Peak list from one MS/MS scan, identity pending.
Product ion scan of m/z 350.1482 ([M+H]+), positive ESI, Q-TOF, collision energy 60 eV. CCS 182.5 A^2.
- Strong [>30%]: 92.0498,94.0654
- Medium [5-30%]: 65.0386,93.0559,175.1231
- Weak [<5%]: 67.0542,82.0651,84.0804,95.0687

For [M+H]+ the neutral molecule weighs 350.1482 - 1.0073 = 349.1409.
Taking C18H18F3N3O from the 61 candidates at 10 ppm (+2.1 ppm error, RDBE 10).
Working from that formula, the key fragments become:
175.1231 C11H15N2+, loss of C7H4F3NO
94.0654 C6H8N+, loss of C12H11F3N2O
92.0498 C6H6N+, loss of C12H13F3N2O
65.0386 C5H5+, loss of C13H14F3N3O
Thus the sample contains 1-[(pyridin-3-yl)methyl]-N-(2,4,5-trifluorophenyl)piperidine-2-carboxamide (C18H18F3N3O), drawn as O=C(Nc1cc(F)c(F)cc1F)C1CCCCN1Cc1cccnc1.
